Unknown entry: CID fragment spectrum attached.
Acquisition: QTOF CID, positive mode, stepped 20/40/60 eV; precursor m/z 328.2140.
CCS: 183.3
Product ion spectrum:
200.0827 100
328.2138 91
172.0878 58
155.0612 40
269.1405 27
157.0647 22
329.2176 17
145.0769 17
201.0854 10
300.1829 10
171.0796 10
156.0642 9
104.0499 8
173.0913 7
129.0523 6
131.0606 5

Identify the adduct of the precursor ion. [M+H]+. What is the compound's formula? C18H25N5O. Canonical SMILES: CCN(C)C1CCN(C(=O)c2cccc(Nc3cnn(C)c3)c2)C1.
